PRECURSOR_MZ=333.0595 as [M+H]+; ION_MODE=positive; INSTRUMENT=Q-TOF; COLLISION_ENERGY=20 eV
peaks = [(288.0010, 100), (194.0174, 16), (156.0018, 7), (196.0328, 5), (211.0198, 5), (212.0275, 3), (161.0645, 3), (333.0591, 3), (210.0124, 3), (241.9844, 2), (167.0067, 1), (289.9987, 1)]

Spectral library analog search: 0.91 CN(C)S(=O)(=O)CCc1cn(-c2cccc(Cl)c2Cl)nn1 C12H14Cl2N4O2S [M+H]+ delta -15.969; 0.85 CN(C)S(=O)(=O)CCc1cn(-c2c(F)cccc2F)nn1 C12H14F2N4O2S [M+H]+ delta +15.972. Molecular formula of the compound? C12H14ClFN4O2S. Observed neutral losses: C2H7N (dimethylamine or ethylamine) to 288.0010. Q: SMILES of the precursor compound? Fc1c(Cl)cccc1-n1cc(CCS(=O)(=O)N(C)C)nn1. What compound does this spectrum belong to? 2-[1-(3-chloro-2-fluorophenyl)-1H-1,2,3-triazol-4-yl]-N,N-dimethylethane-1-sulfonamide.
